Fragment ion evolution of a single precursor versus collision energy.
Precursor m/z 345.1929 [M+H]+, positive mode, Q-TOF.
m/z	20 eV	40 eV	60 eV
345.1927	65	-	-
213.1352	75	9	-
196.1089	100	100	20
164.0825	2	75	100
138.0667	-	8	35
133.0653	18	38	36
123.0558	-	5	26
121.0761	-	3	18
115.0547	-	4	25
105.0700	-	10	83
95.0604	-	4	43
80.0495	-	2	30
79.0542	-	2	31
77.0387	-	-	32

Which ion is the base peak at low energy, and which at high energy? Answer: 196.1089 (C9H14N3O2+) and 164.0825 (C8H10N3O+), respectively.
Q: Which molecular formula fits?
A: C18H24N4O3
Q: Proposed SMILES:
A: COCCn1nc(C)c(NC(=O)NC2c3ccccc3CC2O)c1C
Q: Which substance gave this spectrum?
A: 1-[(1S,2R)-2-hydroxy-2,3-dihydro-1H-inden-1-yl]-3-[1-(2-methoxyethyl)-3,5-dimethyl-1H-pyrazol-4-yl]urea
